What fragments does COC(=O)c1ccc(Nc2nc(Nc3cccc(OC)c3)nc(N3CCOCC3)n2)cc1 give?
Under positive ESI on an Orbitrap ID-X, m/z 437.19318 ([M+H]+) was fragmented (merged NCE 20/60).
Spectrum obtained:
**s, >30%** 308.10300 437.19285
**m, 5-30%** 113.07066 149.07066 177.06568
**w, <5%** 69.04445 86.05973 88.07537 145.03939 174.06607 202.06092 245.10322 261.13451 289.12968 325.12946 405.16664
